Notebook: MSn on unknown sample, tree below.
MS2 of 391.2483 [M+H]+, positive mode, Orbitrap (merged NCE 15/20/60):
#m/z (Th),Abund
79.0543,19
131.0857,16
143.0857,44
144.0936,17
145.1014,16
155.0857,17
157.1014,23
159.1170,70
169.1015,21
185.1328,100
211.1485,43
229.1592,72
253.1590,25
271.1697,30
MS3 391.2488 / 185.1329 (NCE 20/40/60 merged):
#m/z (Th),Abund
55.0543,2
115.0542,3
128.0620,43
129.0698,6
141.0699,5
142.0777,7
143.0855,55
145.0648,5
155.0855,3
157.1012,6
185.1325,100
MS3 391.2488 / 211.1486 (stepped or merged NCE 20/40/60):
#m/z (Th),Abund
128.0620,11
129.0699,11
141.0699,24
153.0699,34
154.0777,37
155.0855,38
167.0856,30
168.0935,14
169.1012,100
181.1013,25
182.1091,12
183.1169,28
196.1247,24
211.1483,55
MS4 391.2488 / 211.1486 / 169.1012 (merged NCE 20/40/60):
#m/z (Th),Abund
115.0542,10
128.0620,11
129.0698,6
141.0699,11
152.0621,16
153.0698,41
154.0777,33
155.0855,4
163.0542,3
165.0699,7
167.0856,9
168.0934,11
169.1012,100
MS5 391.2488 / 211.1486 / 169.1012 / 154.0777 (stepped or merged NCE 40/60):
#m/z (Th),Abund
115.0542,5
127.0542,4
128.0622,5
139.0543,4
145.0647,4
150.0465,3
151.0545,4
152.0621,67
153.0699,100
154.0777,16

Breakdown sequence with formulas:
C23H35O5+, minus C9H18O5 gives C14H17+
C23H35O5+, minus C7H16O5 gives C16H19+, minus C3H6 gives C13H13+, minus CH3 gives C12H10+
Q: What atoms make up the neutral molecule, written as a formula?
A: C23H34O5
Q: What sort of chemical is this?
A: Delta valerolactones
Q: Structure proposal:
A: C12C(=CCCC1OC(=O)C(C)CC)C=CC(C)C2CCC1CC(O)CC(=O)O1
Q: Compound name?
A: Mevastatin
Q: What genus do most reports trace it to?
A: Penicillium
